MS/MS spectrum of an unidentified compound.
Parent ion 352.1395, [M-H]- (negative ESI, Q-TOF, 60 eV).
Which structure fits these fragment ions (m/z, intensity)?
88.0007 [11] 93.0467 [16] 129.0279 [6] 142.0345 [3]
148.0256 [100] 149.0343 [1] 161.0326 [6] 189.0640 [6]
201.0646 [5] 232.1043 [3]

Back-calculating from [M-H]-, 352.1395 + 1.0073 yields a neutral mass of 353.1468 Da.
Taking C16H18F3N5O from the 55 candidates at 10 ppm (+1.2 ppm error, RDBE 9).
MS2 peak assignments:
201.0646 C9H8F3N2-, loss of C7H9N3O
189.0640 C8H8F3N2-, loss of C8H9N3O
161.0326 C6H4F3N2-, loss of C10H13N3O
Annotated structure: 3-methyl-1-(pyridin-4-yl)-3-{[2-(trifluoromethyl)-5H,6H,7H,8H-imidazo[1,2-a]pyridin-6-yl]methyl}urea (C16H18F3N5O), CN(CC1CCc2nc(C(F)(F)F)cn2C1)C(=O)Nc1ccncc1
